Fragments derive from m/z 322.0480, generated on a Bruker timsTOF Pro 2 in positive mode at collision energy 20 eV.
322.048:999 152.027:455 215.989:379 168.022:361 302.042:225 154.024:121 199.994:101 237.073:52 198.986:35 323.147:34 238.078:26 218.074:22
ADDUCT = [M+H]+
CANDIDATE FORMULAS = C8H11F4N3O4S (+0.3 ppm), C13H14ClF2NO2S (+1.7 ppm), C14H7N7OS (-8.0 ppm), C19H12ClNS (+8.8 ppm); 85 CHNOPSFCl formulas within 10 ppm
FORMULA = C13H14ClF2NO2S
FRAGMENTS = 302.042 C13H14ClFNO2S+; 215.989 C8H7ClNO2S+; 199.994 C8H7ClNOS+
NEUTRAL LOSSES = FH (hydrogen fluoride) to 302.042
SMILES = O=S(=O)(CC1CC(F)(F)C1)N1CCc2cc(Cl)ccc21
